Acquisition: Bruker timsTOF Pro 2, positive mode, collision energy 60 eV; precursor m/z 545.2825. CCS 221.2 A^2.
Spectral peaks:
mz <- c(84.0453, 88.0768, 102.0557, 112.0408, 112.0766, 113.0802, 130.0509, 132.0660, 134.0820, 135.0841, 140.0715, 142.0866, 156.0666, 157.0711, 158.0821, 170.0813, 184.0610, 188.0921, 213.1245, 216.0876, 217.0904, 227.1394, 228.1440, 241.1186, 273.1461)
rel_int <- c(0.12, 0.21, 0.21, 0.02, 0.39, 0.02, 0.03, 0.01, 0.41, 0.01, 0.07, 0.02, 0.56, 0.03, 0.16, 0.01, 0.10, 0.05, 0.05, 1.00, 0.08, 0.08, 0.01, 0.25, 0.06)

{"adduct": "[2M+H]+", "neutral_mass": "272.1372", "formula": "C12H20N2O5", "groups": "carboxylic acid; amide; lactam; methoxy", "smiles": "CCN1CC(C(=O)N(CCOC)CC(=O)O)CC1=O", "name": "2-[1-(1-ethyl-5-oxopyrrolidin-3-yl)-N-(2-methoxyethyl)formamido]acetic acid"}
